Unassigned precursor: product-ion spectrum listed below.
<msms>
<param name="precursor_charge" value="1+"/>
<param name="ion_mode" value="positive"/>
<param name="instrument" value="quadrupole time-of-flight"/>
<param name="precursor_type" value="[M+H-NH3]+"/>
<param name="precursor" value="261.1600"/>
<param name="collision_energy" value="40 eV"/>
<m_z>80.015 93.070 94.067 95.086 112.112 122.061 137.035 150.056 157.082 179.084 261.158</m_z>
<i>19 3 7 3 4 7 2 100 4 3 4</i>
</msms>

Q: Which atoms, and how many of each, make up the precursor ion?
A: C15H21N2O2+
Q: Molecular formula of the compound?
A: C15H23N3O2
Q: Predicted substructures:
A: amide, primary amine, piperidine
Q: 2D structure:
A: C1CN(C(=O)c2onc3c2CCCC3)CCC1C(C)N
